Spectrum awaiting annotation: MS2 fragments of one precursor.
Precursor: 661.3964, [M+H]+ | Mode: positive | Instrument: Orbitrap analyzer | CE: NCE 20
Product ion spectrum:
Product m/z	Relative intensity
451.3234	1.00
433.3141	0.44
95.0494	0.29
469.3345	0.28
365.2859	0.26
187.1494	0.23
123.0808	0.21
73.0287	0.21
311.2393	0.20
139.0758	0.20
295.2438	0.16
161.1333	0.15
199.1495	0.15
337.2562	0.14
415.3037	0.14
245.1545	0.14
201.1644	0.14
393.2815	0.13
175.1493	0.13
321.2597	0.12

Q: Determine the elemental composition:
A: C37H56O10
Q: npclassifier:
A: Terpenoids; Triterpenoids
Q: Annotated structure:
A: CC(=O)OC1CC23CC24CCC(OC2OCC(O)C(O)C2O)C(C)(C)C4CCC3C2(C)CC3OC4(CC(C)C3C12C)OCC1(C)OC14
Q: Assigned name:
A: 26-Deoxyactein
Q: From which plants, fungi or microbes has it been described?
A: Actaea racemosa, Actaea cimicifuga, Actaea elata and others
